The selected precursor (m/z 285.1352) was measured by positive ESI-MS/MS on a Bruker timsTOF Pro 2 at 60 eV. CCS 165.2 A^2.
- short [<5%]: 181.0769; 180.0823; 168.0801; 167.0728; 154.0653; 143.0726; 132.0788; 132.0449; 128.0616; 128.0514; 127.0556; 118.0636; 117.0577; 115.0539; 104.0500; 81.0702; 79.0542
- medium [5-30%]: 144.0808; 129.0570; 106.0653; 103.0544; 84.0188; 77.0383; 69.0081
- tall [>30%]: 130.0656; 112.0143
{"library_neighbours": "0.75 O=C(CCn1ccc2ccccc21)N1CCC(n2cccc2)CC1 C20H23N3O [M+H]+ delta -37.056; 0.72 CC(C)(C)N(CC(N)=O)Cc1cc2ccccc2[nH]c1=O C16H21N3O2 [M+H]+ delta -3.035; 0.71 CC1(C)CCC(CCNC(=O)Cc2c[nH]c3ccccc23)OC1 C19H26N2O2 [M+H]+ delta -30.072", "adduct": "[M+H]+", "neutral_mass": "284.1273", "formula": "C15H16N4O2", "fragments": "144.0808 C10H10N+; 130.0656 C9H8N+; 129.0570 C9H7N+; 112.0143 C3H2N3O2+; 106.0653 C7H8N+; 103.0544 C8H7+; 84.0188 C2H2N3O+; 77.0383 C6H5+", "diagnostic_ions": "77.0383 = phenyl", "groups": "amide; benzene ring", "smiles": "O=C(c1nc(=O)[nH][nH]1)N1CC2(CCCC2)c2ccccc21"}
